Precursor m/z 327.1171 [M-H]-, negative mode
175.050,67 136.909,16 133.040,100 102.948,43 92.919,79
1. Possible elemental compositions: C18H20N2O2S (-0.5 ppm), C16H14F2N6 (-1.3 ppm), C10H22ClFN6OS (-1.4 ppm); 28 CHNOPSFCl formulas within 5 ppm
2. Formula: C18H20N2O2S
3. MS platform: Orbitrap ID-X
4. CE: NCE 60
